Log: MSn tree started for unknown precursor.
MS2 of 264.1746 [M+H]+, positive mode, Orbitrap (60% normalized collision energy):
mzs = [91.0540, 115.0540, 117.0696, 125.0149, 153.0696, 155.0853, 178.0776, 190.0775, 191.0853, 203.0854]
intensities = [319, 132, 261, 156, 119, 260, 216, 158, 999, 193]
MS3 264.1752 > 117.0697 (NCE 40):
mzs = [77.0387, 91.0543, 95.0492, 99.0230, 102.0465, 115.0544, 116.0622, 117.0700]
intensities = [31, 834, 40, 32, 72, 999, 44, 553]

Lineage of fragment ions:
C19H22N+ -(C10H13N)-> C9H9+
- Anyone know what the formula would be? C19H21N
- Elucidated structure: CNCCCC1c2ccccc2C=Cc2ccccc21
- What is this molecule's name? protriptyline
